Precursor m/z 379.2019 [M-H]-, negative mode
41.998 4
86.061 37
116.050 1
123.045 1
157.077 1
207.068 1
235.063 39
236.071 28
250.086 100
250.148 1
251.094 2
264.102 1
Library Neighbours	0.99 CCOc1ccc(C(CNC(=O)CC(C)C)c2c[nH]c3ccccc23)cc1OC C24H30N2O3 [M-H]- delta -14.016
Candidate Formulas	C18H29ClN6O (+0.1 ppm), C16H25FN8O2 (+1.9 ppm), C23H28N2O3 (-2.1 ppm), C16H34ClN4O2P (-4.2 ppm), C19H24N8O (+4.9 ppm); 27 CHNOPSFCl formulas within 5 ppm
Formula	C23H28N2O3
Precursor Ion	C23H27N2O3-
Fragments	250.086 C16H12NO2-; 86.061 C4H8NO-; 41.998 CNO-
Diagnostic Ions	41.998 = cyanate
Groups	amide; methoxy; benzene ring; indole
Smiles	CCOc1ccc(C(CNC(=O)C(C)C)c2c[nH]c3ccccc23)cc1OC
Instrument	Orbitrap ID-X
Collision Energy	NCE 45%
